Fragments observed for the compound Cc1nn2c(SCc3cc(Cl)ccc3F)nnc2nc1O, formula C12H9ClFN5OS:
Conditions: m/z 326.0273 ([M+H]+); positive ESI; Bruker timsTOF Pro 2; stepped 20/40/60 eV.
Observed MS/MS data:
mz_array = { 84.986, 107.030, 108.037, 114.092, 116.990, 124.077, 143.007, 155.027, 183.021, 326.027 };
intensity_array = { 6, 14, 7, 3, 3, 4, 100, 11, 14, 44 };
ann = ["", "C7H4F+", "C7H5F+", "", "", "", "", "", "", "C12H10ClFN5OS+"]
Collision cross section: 168.2
